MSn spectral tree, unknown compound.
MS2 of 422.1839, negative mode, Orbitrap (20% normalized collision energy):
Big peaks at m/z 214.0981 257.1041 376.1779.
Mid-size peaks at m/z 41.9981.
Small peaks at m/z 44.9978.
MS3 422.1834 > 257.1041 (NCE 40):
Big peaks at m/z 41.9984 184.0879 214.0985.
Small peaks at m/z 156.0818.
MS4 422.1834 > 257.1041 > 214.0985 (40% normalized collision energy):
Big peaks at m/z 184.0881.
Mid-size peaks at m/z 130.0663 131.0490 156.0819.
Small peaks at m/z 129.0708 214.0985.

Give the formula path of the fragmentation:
C22H24N5O4- -(C9H11NO2)-> C13H13N4O2- -(CHNO)-> C12H12N3O-
What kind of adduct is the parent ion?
[M+HCOO]-
From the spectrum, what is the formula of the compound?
C21H23N5O2
Which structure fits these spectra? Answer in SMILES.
C1OCCc2[nH]nc(-c3cccc(NC(=O)NCCc4ccncc4C)c3)c21
